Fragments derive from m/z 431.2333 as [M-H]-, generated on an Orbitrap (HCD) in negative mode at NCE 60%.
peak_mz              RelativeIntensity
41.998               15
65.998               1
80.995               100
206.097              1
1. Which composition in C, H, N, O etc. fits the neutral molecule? C22H32F4N2O2
2. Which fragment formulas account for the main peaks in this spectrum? 41.998 CNO-
3. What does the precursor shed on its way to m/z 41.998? C21H31F4NO
4. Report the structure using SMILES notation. CC(NC(=O)C(F)(F)C(F)(F)C(=O)NC(C)C1CC2CCC1C2)C1CC2CCC1C2
